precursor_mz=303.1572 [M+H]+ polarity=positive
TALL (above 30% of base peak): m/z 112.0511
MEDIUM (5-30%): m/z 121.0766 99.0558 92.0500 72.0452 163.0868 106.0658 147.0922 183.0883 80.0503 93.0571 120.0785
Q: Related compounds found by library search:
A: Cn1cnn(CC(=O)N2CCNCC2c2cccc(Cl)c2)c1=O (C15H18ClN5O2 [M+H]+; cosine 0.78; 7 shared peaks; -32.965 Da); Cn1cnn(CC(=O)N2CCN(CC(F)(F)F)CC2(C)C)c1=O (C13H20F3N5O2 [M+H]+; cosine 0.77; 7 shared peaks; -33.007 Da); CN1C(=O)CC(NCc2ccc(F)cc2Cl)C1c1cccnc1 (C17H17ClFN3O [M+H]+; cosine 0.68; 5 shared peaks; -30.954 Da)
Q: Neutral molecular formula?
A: C14H18N6O2
Q: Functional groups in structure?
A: amide; secondary amine; pyridine; piperazine
Q: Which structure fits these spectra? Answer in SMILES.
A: Cn1cnn(CC(=O)N2CCNCC2c2ccncc2)c1=O
Q: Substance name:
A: 4-methyl-1-{2-oxo-2-[2-(pyridin-4-yl)piperazin-1-yl]ethyl}-4,5-dihydro-1H-1,2,4-triazol-5-one
Q: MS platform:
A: Bruker timsTOF Pro 2
Q: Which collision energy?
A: 40 eV
Q: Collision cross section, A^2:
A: 169.3
